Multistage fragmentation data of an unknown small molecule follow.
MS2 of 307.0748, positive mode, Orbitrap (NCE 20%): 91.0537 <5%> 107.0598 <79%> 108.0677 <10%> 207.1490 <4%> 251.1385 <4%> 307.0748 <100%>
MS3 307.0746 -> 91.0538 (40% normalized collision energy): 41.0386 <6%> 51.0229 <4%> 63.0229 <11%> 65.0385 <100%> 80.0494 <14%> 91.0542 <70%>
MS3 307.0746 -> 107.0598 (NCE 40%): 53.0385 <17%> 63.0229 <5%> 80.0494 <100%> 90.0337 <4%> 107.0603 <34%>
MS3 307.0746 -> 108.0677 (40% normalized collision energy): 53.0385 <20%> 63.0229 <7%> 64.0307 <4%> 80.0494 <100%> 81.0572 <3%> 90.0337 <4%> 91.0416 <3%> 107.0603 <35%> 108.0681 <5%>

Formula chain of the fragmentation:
C14H15N2O4S+ -(C7H8N2O4S)-> C7H7+
C14H15N2O4S+ -(C8H8O4S)-> C6H7N2+
C14H15N2O4S+ -(C8H7O4S)-> C6H8N2+
ADDUCT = [M+H]+
FORMULA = C14H14N2O4S
SMILES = Nc1ccc(NS(=O)(=O)c2ccc3c(c2)OCCO3)cc1
NAME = N-(4-aminophenyl)-2,3-dihydro-1,4-benzodioxine-6-sulfonamide
